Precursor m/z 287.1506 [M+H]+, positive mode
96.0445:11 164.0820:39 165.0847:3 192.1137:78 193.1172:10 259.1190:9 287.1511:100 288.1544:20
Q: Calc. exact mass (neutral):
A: 286.1430
Q: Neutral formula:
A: C15H18N4O2
Q: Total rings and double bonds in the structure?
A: 9
Q: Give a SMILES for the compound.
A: C1CC(Oc2ccncc2)CN1c1cc(OCC)ncn1
Q: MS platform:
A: Bruker timsTOF Pro 2
Q: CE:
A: 20 eV
Q: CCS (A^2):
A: 172.1
